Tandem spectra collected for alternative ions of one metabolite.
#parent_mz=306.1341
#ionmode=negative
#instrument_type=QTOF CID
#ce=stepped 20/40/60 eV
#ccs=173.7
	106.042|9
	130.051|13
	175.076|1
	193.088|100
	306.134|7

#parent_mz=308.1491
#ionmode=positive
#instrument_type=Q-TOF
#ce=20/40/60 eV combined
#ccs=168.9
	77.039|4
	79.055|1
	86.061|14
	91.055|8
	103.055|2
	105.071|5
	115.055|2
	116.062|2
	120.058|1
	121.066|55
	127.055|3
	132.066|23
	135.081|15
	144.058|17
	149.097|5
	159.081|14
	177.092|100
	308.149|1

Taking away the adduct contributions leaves 307.1414 from 306.1341 as [M-H]-; 307.1418 from 308.1491 as [M+H]+.
FORMULA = C16H21NO5
FRAGMENTS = from the [M-H]- precursor, 130.051 C5H8NO3-, 106.042 C7H6O-
SMILES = COc1ccc(CCCC(=O)N2CCOCC2C(=O)O)cc1
NAME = 4-[4-(4-methoxyphenyl)butanoyl]morpholine-3-carboxylic acid
